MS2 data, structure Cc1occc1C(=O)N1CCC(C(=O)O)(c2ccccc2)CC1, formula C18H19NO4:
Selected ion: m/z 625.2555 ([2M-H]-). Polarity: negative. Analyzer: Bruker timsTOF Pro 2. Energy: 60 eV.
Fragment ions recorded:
strong (>30%): 268.1343
medium (5-30%): 150.0571 238.0870 124.0414 91.0555
Collision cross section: 257.2
